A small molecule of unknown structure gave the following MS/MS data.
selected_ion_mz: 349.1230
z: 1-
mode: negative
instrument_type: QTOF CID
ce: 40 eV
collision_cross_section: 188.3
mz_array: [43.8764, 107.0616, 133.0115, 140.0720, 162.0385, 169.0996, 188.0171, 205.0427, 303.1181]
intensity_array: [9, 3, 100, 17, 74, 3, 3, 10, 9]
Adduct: [M+HCOO]-
Formula: C16H20N2O2S
Smiles: O=C(NCc1cc2ccccc2s1)NC1CCCC(O)C1
